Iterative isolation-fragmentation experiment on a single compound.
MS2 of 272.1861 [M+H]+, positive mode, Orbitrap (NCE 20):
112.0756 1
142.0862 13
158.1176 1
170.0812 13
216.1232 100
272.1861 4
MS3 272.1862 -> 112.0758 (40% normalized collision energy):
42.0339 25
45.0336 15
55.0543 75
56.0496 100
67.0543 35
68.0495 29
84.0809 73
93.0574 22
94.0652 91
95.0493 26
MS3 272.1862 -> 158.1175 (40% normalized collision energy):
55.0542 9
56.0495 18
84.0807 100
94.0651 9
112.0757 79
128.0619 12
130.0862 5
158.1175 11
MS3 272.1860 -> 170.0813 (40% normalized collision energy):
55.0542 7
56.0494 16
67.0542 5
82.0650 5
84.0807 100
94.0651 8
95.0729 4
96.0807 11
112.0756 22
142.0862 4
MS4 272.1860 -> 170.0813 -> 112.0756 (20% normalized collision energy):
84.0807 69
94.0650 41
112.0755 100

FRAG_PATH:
C14H26NO4+ -(C8H16O3)-> C6H10NO+
C14H26NO4+ -(C6H10O2)-> C8H16NO2+
C14H26NO4+ -(C6H14O)-> C8H12NO3+ -(C2H2O2)-> C6H10NO+
Which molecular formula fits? C14H25NO4
Structure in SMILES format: CCOC(=O)C1CCN(C(=O)COC(C)CC)CC1
